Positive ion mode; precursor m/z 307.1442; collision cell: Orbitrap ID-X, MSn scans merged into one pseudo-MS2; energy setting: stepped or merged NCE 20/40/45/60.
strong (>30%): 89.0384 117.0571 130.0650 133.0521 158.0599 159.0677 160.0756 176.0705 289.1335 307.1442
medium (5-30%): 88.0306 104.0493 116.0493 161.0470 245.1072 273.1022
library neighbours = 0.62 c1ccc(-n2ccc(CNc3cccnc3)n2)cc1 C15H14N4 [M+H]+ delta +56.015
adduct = [M+H]+
neutral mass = 306.1368
formula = C19H18N2O2
precursor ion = C19H19N2O2+
fragments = 159.0677 C10H9NO+, 133.0521 C8H7NO+, 130.0650 C9H8N+
rdbe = 12
groups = amide, methoxy, benzene ring, pyridine
smiles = CCc1ccccc1NC(=O)c1ccnc2ccc(OC)cc12
